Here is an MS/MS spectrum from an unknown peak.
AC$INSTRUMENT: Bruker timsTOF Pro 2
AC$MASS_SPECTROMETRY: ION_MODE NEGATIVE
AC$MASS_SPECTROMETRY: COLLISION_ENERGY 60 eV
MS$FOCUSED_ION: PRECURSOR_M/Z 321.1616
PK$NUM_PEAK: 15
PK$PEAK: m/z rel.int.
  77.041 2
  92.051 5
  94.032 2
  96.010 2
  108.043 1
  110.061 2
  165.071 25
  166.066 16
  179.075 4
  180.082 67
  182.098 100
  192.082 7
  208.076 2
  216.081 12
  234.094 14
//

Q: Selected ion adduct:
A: [M-H]-
Q: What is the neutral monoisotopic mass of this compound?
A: 322.1681
Q: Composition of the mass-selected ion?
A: C20H21N2O2-
Q: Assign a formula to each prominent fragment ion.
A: 234.094 C16H12NO-, 182.098 C13H12N-, 180.082 C13H10N-, 166.066 C12H8N-, 165.071 C13H9-
Q: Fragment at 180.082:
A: C13H10N-
Q: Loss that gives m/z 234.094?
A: C4H9NO
Q: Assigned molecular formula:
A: C20H22N2O2
Q: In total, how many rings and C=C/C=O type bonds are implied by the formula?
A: 11
Q: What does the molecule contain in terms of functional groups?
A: amide, lactam, benzene ring
Q: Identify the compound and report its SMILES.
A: CC1CC(C(=O)Nc2ccccc2Cc2ccccc2)CC(=O)N1
